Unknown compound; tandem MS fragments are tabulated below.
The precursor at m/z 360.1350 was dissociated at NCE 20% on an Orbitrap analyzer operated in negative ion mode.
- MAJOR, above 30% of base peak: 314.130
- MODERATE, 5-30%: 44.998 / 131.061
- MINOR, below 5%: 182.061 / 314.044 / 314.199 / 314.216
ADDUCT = [M+HCOO]-
NEUTRAL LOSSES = CH2O2 (formic acid from the adduct) to 314.130
FORMULA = C20H17N3O
SMILES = O=C(CCc1ccc2ccccc2n1)Nc1cccc2cc[nH]c12
